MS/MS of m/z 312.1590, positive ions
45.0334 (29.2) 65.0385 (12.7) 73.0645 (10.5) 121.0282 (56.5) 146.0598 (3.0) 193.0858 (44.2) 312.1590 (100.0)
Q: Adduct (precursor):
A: [M+H]+
Q: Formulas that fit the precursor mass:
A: C9H19F2N7O3 (-0.1 ppm), C19H21NO3 (-1.3 ppm), C10H23FN5O3P (-1.7 ppm), C14H21F4NO2 (+2.8 ppm), C12H21N7OS (-3.6 ppm); 15 CHNOPSFCl formulas within 5 ppm
Q: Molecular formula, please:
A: C19H21NO3
Q: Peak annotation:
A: 193.0858 C11H13O3+, 121.0282 C7H5O2+, 73.0645 C4H9O+, 65.0385 C5H5+, 45.0334 C2H5O+
Q: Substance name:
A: 1-[4-(2-ethoxyethoxy)benzoyl]indoline
Q: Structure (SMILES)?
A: CCOCCOc1ccc(C(=O)N2CCc3ccccc32)cc1
Q: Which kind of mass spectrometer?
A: Orbitrap ID-X, MSn scans merged into one pseudo-MS2
Q: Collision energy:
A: merged NCE 15/20/30/40/60
